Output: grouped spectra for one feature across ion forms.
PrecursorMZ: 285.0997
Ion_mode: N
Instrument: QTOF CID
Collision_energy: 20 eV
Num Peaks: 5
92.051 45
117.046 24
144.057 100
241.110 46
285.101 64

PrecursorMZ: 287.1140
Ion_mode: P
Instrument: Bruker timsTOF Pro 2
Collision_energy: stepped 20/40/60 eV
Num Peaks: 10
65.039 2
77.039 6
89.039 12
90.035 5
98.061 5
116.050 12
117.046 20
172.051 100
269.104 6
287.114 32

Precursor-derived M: 286.1070 from 285.0997 as [M-H]-, 286.1067 from 287.1140 as [M+H]+.
Write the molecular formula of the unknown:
C14H14N4O3
Main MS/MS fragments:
from the [M+H]+ precursor, 269.104 C14H13N4O2+, 172.051 C9H6N3O+, 98.061 C5H8NO+, 77.039 C6H5+
Best-matching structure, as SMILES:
O=C(O)C1CCN(C(=O)c2cnn(-c3ccccc3)n2)C1
